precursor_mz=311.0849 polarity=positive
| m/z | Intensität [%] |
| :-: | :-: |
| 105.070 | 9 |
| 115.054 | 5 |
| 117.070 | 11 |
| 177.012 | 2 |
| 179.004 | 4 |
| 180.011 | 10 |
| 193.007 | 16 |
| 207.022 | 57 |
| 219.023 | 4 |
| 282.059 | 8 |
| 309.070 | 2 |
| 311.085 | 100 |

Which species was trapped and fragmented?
[M+H]+
Mass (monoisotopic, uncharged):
310.0776
Which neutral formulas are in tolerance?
C17H14N2O2S (+0.1 ppm), C12H17F2O5P (-1.8 ppm), C9H18N4O4S2 (+2.2 ppm), C8H14F4N2O6 (-3.8 ppm); 31 CHNOPSFCl formulas within 5 ppm
From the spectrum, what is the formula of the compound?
C17H14N2O2S
Key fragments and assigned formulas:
282.059 C16H12NO2S+; 219.023 C10H7N2O2S+; 207.022 C9H7N2O2S+; 193.007 C8H5N2O2S+; 180.011 C8H6NO2S+; 117.070 C9H9+; 115.054 C9H7+; 105.070 C8H9+
Rings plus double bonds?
12
Substructures:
benzene ring; thiazole
Q: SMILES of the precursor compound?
c1ccc2c(c1)CCN(c1nc3cc4c(cc3s1)OCO4)C2
Instrument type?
Orbitrap ID-X
Energy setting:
stepped or merged NCE 20/45/60
